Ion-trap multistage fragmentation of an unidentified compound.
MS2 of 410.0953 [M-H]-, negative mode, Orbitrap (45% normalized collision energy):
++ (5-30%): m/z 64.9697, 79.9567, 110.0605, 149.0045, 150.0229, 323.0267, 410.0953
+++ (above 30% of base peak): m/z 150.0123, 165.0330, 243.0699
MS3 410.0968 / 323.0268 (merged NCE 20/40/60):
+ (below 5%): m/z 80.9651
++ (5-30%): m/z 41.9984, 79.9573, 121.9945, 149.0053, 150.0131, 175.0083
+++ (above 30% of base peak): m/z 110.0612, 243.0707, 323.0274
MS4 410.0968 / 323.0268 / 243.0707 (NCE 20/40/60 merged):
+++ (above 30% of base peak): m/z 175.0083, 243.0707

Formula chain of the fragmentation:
C16H20N5O4S2-, minus C4H9NO gives C12H11N4O3S2-, minus O3S gives C12H11N4S-
Question: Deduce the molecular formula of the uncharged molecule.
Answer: C16H21N5O4S2
Question: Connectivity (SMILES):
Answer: O=C(Nc1cccc2nsnc12)C1CCN(S(=O)(=O)N2CCOCC2)CC1
Question: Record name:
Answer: N-(2,1,3-BENZOTHIADIAZOL-4-YL)-1-(MORPHOLINE-4-SULFONYL)PIPERIDINE-4-CARBOXAMIDE
